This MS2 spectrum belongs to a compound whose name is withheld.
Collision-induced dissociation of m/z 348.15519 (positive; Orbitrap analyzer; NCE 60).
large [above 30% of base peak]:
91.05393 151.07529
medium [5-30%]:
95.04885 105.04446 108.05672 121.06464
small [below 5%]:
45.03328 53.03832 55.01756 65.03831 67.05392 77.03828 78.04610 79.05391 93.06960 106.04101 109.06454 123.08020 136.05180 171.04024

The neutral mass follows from [M+H]+ as 348.15519 - 1.0073 = 347.1479 Da.
Formula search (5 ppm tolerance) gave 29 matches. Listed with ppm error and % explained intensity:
C17H21N3O5 -0.6 ppm, 100%
C12H22ClN7O3 +1.9 ppm, 100%
C11H22N7O4P +2.4 ppm, 100%
C10H18FN9O4 +3.8 ppm, 100%
Parsimony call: C17H21N3O5 (-0.6 ppm, RDBE 9) beats C12H22ClN7O3, which covers the fragments equally but needs more heteroatom kinds.
Reading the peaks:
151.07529 C9H11O2+, loss of C8H11N3O3
136.05180 C8H8O2+, loss of C9H14N3O3
121.06464 C8H9O+, loss of C9H13N3O4
105.04446 C6H5N2+, loss of C11H17NO5
95.04885 C6H7O+, loss of C11H15N3O4
93.06960 C7H9+, loss of C10H13N3O5
91.05393 C7H7+, loss of C10H15N3O5; benzyl/tropylium
The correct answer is ethyl 3-{[(3,5-dimethoxybenzyl)amino]carbonyl}-1-methyl-1H-pyrazole-5-carboxylate, C17H21N3O5, SMILES CCOC(=O)c1cc(C(=O)NCc2cc(OC)cc(OC)c2)nn1C.
